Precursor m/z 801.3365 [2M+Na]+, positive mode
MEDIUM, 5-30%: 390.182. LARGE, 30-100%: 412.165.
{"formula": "C23H23N3O3", "instrument": "Bruker timsTOF Pro 2", "collision_energy": "stepped 20/40/60 eV", "ccs": "283.4"}
